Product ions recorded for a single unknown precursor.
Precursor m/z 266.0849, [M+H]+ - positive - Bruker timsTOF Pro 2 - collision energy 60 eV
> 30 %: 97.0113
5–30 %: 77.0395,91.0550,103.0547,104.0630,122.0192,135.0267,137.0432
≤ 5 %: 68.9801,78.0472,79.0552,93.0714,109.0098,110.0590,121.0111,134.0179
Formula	C13H15NO3S
Smiles	O=C(O)C1CC1C(=O)N1CCCC1c1ccsc1
